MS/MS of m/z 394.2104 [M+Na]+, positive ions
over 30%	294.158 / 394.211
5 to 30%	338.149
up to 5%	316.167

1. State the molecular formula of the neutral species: C21H29N3O3
2. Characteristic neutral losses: C4H8 (butene) to 338.149; C5H8O2 (a Boc group, as isobutene + CO2) to 294.158
3. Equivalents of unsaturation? 9
4. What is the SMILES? c1cccc2c(C(=O)N3CCN(C(=O)OC(C)(C)C)CC3)cn(CCC)c12
5. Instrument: Bruker timsTOF Pro 2
6. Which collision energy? 20 eV
7. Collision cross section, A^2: 195.1
